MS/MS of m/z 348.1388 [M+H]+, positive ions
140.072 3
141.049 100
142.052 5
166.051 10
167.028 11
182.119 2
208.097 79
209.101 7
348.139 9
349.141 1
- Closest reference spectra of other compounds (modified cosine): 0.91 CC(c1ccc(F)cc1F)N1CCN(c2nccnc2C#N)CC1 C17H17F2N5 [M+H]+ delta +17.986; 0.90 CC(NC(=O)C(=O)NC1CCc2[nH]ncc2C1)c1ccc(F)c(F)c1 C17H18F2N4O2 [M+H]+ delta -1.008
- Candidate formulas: C11H27Cl2N5OS (+0.5 ppm), C12H24F3N3OS2 (+0.7 ppm), C17H21N3O3S (+3.3 ppm), C18H14FN7 (+5.9 ppm), C17H24ClF2NS (+8.4 ppm); 70 CHNOPSFCl formulas within 10 ppm
- So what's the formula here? C17H21N3O3S
- Product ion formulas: 208.097 C11H14NO3+, 167.028 C7H7N2OS+, 166.051 C8H8NO3+, 141.049 C6H9N2S+
- Proposed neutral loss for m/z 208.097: C6H8N2S
- 2D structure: Cc1[nH]c(C(=O)Nc2nc(C3CC3)cs2)c(C)c1C(=O)OC(C)C
- MS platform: Bruker timsTOF Pro 2
- CE: 20 eV
- Collision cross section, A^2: 189.9
